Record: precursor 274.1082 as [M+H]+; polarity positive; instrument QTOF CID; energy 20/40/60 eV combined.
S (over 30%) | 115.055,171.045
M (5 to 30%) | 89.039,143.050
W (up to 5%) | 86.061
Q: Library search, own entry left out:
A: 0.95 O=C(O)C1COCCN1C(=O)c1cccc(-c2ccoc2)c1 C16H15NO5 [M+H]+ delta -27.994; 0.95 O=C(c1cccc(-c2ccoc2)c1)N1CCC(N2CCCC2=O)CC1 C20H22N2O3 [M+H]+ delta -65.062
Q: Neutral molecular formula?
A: C15H15NO4
Q: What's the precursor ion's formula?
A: C15H16NO4+
Q: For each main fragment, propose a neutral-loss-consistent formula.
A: 171.045 C11H7O2+, 143.050 C10H7O+, 115.055 C9H7+, 89.039 C7H5+
Q: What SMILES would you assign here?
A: O=C(O)CCCNC(=O)c1cccc(-c2ccoc2)c1
